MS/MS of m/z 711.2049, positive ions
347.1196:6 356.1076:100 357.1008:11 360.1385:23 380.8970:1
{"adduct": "[2M+H]+", "neutral_mass": "355.0991", "formula": "C18H17N3O3S", "instrument": "Bruker timsTOF Pro 2", "collision_energy": "20 eV", "ccs": "248.2"}
